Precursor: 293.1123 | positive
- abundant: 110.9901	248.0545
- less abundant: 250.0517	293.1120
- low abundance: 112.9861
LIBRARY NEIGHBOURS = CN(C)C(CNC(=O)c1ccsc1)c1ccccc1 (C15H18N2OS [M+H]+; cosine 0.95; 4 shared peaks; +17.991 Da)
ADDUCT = [M+H]+
NEUTRAL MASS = 292.1046
CANDIDATE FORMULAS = C9H17ClN6O3 (-0.1 ppm), C15H17FN2OS (+1.6 ppm), C20H14F2 (-4.6 ppm), C8H14F2N8S (+6.9 ppm), C17H15F3O (-8.5 ppm); 39 CHNOPSFCl formulas within 10 ppm
FORMULA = C15H17FN2OS
PRECURSOR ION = C15H18FN2OS+
FRAGMENTS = 248.0545 C13H11FNOS+; 110.9901 C5H3OS+
SMILES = CN(C)C(CNC(=O)c1ccsc1)c1cccc(F)c1
NAME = N-[2-(dimethylamino)-2-(3-fluorophenyl)ethyl]thiophene-3-carboxamide
INSTRUMENT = Bruker timsTOF Pro 2
COLLISION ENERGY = 20 eV
CCS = 166.6
